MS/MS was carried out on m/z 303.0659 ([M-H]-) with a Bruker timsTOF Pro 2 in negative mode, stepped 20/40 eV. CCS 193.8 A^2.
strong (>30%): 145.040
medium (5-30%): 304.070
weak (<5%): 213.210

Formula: C14H13ClN4O2
Fragments: 145.040 C8H5N2O-
Smiles: Cn1cc(Cl)cc1C(=O)NCc1ccc2[nH]c(=O)[nH]c2c1
